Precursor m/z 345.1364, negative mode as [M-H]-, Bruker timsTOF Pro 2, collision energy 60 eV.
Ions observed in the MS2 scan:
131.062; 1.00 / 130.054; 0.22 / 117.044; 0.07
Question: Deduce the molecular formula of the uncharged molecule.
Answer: C20H18N4O2
Question: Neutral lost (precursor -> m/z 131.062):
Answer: C12H10N2O2
Question: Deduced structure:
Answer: N#CCc1ccc(NC(=O)CCCc2nc(-c3ccccc3)no2)cc1
